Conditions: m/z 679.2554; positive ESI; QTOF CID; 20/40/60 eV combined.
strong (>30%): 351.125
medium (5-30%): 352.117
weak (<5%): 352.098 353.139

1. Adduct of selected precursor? [2M+Na]+
2. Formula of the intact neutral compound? C20H16N4O
3. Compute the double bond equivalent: 15
